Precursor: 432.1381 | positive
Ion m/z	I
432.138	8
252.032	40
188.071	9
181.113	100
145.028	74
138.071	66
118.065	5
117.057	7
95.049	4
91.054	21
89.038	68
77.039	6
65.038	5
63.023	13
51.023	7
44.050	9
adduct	[M+H]+
neutral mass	431.1315
formula	C21H22FN3O4S
smiles	O=C(NCCS(=O)(=O)N1CCN(c2ccccc2F)CC1)c1cc2ccccc2o1
instrument	Orbitrap ID-X, MSn scans merged into one pseudo-MS2
collision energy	NCE 15/20/40/60 merged
